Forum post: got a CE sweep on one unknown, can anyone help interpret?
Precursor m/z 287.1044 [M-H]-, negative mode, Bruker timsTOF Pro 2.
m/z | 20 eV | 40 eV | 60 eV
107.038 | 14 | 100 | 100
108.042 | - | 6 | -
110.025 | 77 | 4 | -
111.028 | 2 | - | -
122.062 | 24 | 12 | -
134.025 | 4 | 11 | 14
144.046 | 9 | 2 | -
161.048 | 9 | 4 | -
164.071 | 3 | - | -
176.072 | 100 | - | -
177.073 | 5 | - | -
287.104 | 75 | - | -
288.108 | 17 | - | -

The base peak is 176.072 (C10H10NO2-) when the collision energy is low and 107.038 (C6H5NO-) when it is high.
For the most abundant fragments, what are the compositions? 176.072 C10H10NO2-, 134.025 C7H4NO2-, 122.062 C7H8NO-, 110.025 C5H4NO2-, 107.038 C6H5NO-. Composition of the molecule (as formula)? C15H16N2O4. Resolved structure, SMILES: COc1ccccc1NC(=O)CCNC(=O)c1ccoc1.
